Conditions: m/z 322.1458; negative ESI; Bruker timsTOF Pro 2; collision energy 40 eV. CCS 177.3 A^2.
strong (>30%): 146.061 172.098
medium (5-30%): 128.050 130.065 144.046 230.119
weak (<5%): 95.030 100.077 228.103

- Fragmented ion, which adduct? [M-H]-
- neutral_monoisotopic_mass: 323.1533
- Formula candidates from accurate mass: C17H22FNO4 (-0.6 ppm), C18H23F2NS (+3.6 ppm), C18H18FN5 (-4.8 ppm), C12H26ClN5OS (-4.9 ppm); 32 CHNOPSFCl formulas within 10 ppm
- Which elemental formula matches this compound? C17H22FNO4
- Please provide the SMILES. C(C1CCCO1)N(CCC(=O)O)C(=O)CCc1ccccc1F
- Assigned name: 3-[3-(2-fluorophenyl)-N-[(oxolan-2-yl)methyl]propanamido]propanoic acid
